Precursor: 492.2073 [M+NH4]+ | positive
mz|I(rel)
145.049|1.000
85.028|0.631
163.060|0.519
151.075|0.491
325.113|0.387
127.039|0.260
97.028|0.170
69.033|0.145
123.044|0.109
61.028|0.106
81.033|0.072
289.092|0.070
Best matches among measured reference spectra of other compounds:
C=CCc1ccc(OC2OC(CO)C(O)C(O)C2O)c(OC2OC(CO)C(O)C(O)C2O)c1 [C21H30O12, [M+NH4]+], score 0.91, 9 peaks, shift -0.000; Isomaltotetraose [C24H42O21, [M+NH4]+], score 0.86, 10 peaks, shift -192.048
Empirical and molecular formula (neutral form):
C21H30O12
Precursor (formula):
C21H34NO12+
Annotated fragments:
325.113 C12H21O10+; 163.060 C6H11O5+; 151.075 C9H11O2+; 145.049 C6H9O4+; 127.039 C6H7O3+; 97.028 C5H5O2+; 85.028 C4H5O2+; 69.033 C4H5O+
Top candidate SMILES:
C=CCc1ccc(OC2OC(COC3OC(CO)C(O)C(O)C3O)C(O)C(O)C2O)c(O)c1
Which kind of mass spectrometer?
Orbitrap ID-X
CE:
NCE 15/20/60 merged
